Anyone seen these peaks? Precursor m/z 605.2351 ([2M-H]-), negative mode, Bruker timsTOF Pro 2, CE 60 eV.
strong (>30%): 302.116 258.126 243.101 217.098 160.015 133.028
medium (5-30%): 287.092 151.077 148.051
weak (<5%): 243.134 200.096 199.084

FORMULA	C15H17N3O4
FRAGMENTS	302.116 C15H16N3O4-; 258.126 C14H16N3O2-; 217.098 C12H13N2O2-; 160.015 C7H2N3O2-; 148.051 C7H6N3O-; 133.028 C8H5O2-
GROUPS	carboxylic acid, amide, pyridine
SMILES	Cc1noc2ncc(NC(=O)C3CCCC(C(=O)O)C3)cc12
